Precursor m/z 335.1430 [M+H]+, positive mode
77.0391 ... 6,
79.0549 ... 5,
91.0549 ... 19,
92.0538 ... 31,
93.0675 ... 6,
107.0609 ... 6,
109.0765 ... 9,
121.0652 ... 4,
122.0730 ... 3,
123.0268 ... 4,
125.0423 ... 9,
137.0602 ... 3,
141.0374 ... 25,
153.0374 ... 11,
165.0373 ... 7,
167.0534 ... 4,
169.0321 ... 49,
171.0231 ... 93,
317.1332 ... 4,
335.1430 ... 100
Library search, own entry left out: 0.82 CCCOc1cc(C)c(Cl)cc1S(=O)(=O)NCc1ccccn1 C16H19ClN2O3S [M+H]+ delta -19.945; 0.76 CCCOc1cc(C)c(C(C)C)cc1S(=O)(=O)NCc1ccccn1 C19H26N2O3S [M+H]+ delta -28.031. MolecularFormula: C17H22N2O3S. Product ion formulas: 169.0321 C8H9O2S+; 141.0374 C7H9OS+; 91.0549 C7H7+. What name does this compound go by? 4,5-dimethyl-2-propoxy-N-[(pyridin-2-yl)methyl]benzene-1-sulfonamide. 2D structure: c1cccnc1CNS(=O)(=O)c1cc(C)c(C)cc1OCCC. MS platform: Bruker timsTOF Pro 2. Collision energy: 20/40/60 eV combined. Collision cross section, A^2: 181.9.
